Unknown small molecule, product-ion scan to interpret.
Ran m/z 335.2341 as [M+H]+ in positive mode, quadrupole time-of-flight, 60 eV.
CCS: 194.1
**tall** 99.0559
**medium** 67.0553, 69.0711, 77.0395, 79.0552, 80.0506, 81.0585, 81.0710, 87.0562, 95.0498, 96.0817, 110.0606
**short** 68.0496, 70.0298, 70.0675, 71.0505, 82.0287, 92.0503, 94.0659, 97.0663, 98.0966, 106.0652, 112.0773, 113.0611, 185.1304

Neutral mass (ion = [M+H]+): 335.2341 - 1.0073 = 334.2268 Da.
The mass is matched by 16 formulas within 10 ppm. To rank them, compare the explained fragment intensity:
C19H30N2O3 +3.5 ppm, 100%
C12H27FN8O2 +8.1 ppm, 99%
C14H28F2N6O -7.3 ppm, 98%
Fragment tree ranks C19H30N2O3 first (+3.5 ppm, RDBE 6).
Fragments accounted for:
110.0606 C6H8NO+, loss of C13H23NO2
99.0559 C4H7N2O+, loss of C15H24O2
95.0498 C6H7O+, loss of C13H24N2O2
87.0562 C3H7N2O+, loss of C16H24O2
81.0710 C6H9+, loss of C13H22N2O3
81.0585 C5H7N+, loss of C14H24NO3
79.0552 C6H7+, loss of C13H24N2O3
77.0395 C6H5+, loss of C13H26N2O3; phenyl
69.0711 C5H9+, loss of C14H22N2O3
Fragmentation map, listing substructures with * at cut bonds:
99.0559 *NC(=O)N1CC(*)C1
95.0498 *Oc1cccc(*)c1
79.0552 *c1cccc(*)c1
77.0395 *c1cccc(*)c1
Taken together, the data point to CC(C)(C)c1cccc(OCCNC(=O)N2CC(C(C)(C)O)C2)c1 (C19H30N2O3).
